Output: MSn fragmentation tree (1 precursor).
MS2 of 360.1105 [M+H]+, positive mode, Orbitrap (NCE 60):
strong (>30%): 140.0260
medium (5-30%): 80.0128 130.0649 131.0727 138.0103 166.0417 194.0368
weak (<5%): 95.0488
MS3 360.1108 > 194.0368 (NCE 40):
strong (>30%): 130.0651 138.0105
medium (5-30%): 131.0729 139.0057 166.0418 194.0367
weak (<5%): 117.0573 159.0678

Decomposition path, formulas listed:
C18H19ClN3O3+ -(C8H10N2O2)-> C10H9ClNO+
Formula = C18H18ClN3O3
Smiles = C1CN(c2ccccc2Cl)C(=O)C1NC(=O)c1onc2c1CCCC2
